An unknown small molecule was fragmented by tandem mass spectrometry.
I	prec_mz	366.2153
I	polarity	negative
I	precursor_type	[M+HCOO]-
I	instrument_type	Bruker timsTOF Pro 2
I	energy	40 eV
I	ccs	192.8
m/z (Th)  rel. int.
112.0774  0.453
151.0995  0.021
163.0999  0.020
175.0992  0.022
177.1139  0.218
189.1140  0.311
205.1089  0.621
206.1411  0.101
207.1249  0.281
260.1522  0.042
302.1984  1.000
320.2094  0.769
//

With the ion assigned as [M+HCOO]-, the free molecule has mass 366.2153 - 44.9982 = 321.2171.
Formula: C16H27N5O2, +1.9 ppm, RDBE 6 (one of 10 candidates at 10 ppm).
Assign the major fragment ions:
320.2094 C16H26N5O2-, loss of formic acid from the adduct (CH2O2)
302.1984 C16H24N5O-, loss of CH4O3
260.1522 C13H18N5O-, loss of C4H10O3
207.1249 C10H15N4O-, loss of C7H13NO3
206.1411 C10H16N5-, loss of C7H12O4
205.1089 C10H13N4O-, loss of C7H15NO3
189.1140 C10H13N4-, loss of C7H15NO4
177.1139 C9H13N4-, loss of C8H15NO4
112.0774 C6H10NO-, loss of C11H18N4O3
Proposed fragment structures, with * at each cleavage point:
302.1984 *C1CC(c2nnc(N(C)C)[nH]2)CC1CNC(=O)C1CC(C)C1
207.1249 *CC1CC(c2nnc(N(C)C)[nH]2)CC1O
206.1411 *NCC1CC(c2nnc(N(C)C)[nH]2)CC1*
189.1140 *CC1CC(c2nnc(N(C)C)[nH]2)CC1*
ID: CC1CC(C(=O)NCC2CC(c3nnc(N(C)C)[nH]3)CC2O)C1  FORMULA: C16H27N5O2
